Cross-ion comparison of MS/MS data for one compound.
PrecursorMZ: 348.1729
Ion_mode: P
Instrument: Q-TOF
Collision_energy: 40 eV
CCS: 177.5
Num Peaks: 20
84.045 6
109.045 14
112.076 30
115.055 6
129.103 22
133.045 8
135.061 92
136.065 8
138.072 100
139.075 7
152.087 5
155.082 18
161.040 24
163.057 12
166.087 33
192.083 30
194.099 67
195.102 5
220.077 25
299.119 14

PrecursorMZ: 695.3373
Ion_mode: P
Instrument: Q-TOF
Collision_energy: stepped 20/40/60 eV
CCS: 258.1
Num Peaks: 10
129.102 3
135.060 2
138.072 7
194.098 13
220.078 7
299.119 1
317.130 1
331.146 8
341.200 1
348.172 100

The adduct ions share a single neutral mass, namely 347.1656 from 348.1729 as [M+H]+, 347.1650 from 695.3373 as [2M+H]+.
formula: C18H22FN3O3
fragments: from the [M+H]+ precursor, 194.099 C11H13FNO+; 192.083 C11H11FNO+; 166.087 C9H12NO2+; 138.072 C8H9FN+; 135.061 C9H8F+
smiles: CN1C(=O)CC(C(=O)NC2CCNC(=O)CC2)C1c1ccc(F)cc1
name: rac-(2R,3R)-2-(4-fluorophenyl)-1-methyl-5-oxo-N-(7-oxoazepan-4-yl)pyrrolidine-3-carboxamide
